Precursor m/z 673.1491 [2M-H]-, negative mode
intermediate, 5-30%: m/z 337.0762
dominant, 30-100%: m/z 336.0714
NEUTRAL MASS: 337.0784
FORMULA: C16H16FNO4S
INSTRUMENT: Bruker timsTOF Pro 2
COLLISION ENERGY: 20 eV
CCS: 239.7
